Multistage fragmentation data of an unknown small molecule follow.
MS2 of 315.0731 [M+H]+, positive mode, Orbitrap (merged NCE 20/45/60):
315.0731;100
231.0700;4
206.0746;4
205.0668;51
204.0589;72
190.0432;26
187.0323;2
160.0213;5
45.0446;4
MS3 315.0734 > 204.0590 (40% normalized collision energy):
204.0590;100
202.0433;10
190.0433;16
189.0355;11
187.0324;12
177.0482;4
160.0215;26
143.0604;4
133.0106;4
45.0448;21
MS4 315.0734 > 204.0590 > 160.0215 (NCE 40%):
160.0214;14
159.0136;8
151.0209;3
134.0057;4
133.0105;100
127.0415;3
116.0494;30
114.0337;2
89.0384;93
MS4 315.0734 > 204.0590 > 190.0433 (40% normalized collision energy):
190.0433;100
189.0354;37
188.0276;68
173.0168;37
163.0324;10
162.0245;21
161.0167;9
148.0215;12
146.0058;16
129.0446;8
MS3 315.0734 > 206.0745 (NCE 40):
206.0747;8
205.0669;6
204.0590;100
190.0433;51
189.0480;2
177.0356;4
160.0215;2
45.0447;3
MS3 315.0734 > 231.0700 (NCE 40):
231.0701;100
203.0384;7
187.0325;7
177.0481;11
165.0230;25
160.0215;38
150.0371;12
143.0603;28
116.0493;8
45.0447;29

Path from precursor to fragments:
C15H15N4S2+ -(C5H5NS)-> C10H10N3S+ -(CH4N2)-> C9H6NS+
C15H15N4S2+ -(C5H5NS)-> C10H10N3S+ -(CH2)-> C9H8N3S+
C15H15N4S2+ -(C5H3NS)-> C10H12N3S+
C15H15N4S2+ -(C4H4S)-> C11H11N4S+
What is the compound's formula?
C15H14N4S2
Annotated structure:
C(=NNc1ncnc2sc3c(c12)CCCC3)c1cccs1
